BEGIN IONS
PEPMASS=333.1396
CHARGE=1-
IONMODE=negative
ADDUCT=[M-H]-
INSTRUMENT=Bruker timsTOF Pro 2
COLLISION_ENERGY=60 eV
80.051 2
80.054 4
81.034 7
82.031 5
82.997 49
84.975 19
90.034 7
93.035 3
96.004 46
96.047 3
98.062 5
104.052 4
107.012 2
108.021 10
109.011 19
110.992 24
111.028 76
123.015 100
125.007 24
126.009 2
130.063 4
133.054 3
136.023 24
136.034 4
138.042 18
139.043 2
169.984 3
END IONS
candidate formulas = C11H25F3N4S2 (-1.2 ppm), C16H22N4O2S (+1.6 ppm), C13H21ClF2N6 (-4.6 ppm), C12H18N10S (+9.6 ppm); 54 CHNOPSFCl formulas within 10 ppm
formula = C16H22N4O2S
fragments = 125.007 C6H5OS-, 123.015 C6H5NS-, 111.028 C6H7S-, 96.004 C5H4S-, 82.997 C4H3S-
groups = urea, morpholine, thiophene, pyrazole
smiles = C(=O)(Nc1cnn(C(C)C)c1)N1CC(C)OC(c2ccsc2)C1
